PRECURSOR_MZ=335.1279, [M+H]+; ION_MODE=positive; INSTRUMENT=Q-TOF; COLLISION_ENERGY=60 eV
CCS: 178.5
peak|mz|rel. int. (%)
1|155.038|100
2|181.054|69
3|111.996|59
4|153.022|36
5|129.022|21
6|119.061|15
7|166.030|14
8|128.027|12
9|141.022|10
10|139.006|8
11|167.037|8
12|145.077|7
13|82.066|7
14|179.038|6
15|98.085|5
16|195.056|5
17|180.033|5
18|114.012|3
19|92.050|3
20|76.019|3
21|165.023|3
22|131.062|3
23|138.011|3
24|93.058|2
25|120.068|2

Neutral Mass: 334.1197
Precursor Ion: C16H20ClN4O2+
Fragments: 181.054 C9H10ClN2+; 155.038 C7H8ClN2+; 153.022 C7H6ClN2+; 129.022 C5H6ClN2+; 111.996 C5H3ClN+
Formula: C16H19ClN4O2
Rdbe: 9
Groups: tertiary amine, aniline nitrogen, pyridine, piperazine, aryl chloride
Name: 1-(3-chloropyridin-2-yl)-4-({4H,6H,7H-pyrano[3,4-d][1,2]oxazol-3-yl}methyl)piperazine
Smiles: Clc1cccnc1N1CCN(Cc2noc3c2COCC3)CC1
